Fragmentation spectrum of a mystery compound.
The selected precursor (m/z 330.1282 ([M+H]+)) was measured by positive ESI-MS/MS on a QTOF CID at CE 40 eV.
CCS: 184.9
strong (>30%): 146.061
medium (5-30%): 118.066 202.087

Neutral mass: 329.1198. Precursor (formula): C17H20N3O2S+. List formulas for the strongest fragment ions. 202.087 C12H12NO2+; 146.061 C9H8NO+; 118.066 C8H8N+. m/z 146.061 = C9H8NO+. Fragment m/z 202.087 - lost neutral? C5H8N2S. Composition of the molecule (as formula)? C17H19N3O2S. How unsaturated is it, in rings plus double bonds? 10. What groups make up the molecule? amide, benzene ring, thiazole. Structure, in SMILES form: C1CN(C(=O)CC)c2ccc(C(=O)NCc3nc(C)cs3)cc21.
